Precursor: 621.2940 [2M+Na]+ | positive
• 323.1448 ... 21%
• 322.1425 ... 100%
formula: C18H21NO3
fragments: 322.1425 C18H21NNaO3+
instrument: Bruker timsTOF Pro 2
collision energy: 60 eV
ccs: 233.2
